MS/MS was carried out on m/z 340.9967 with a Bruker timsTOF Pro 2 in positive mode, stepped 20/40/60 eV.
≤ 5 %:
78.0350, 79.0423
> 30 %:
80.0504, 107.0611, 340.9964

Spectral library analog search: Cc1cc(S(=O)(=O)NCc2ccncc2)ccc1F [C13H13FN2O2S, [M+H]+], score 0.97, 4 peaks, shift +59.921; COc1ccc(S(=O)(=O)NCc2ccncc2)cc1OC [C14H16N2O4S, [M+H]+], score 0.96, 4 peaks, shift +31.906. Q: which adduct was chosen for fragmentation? [M+H]+. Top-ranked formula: C13H13BrN2O2S. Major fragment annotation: 107.0611 C6H7N2+; 80.0504 C5H6N+. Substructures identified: sulfonamide; benzene ring; pyridine; aryl bromide. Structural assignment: Cc1cc(Br)ccc1S(=O)(=O)NCc1ccncc1.
